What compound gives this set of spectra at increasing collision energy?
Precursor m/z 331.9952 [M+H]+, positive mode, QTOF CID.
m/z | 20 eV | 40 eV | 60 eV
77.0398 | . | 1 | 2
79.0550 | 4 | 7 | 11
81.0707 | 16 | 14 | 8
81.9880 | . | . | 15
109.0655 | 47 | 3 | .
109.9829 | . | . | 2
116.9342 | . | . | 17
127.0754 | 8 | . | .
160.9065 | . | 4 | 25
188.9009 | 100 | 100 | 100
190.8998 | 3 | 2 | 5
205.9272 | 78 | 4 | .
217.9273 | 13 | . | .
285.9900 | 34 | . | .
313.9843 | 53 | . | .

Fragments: 313.9843 C12H13BrNO2S+; 285.9900 C11H13BrNOS+; 217.9273 C6H5BrNOS+; 205.9272 C5H5BrNOS+; 188.9009 C5H2BrOS+; 160.9065 C4H2BrS+; 109.0655 C7H9O+; 81.9880 C4H2S+
Formula: C12H14BrNO3S
Smiles: O=C(NCC(CC1CC1)C(=O)O)c1cc(Br)cs1
